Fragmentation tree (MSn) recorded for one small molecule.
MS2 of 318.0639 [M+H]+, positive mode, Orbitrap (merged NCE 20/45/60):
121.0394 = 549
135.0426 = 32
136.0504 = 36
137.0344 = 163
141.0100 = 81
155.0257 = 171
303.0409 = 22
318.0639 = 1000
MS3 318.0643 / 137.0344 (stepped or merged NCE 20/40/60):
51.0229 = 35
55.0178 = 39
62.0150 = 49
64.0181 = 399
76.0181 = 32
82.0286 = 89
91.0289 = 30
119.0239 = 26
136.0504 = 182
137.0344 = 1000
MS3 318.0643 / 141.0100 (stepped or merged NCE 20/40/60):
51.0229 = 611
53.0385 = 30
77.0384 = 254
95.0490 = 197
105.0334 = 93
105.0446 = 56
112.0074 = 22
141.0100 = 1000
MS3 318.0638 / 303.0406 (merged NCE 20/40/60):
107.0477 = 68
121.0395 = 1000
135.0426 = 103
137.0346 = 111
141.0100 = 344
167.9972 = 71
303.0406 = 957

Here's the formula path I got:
C15H13ClN3O3+, minus C8H7N3O2 gives C7H6ClO+
C15H13ClN3O3+, minus CH3 gives C14H10ClN3O3+
1. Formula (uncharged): C15H12ClN3O3
2. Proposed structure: COc1ccc(Cc2nc(-c3ccc(=O)[nH]c3)no2)cc1Cl
3. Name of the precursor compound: 5-{5-[(3-CHLORO-4-METHOXYPHENYL)METHYL]-1,2,4-OXADIAZOL-3-YL}-1,2-DIHYDROPYRIDIN-2-ONE
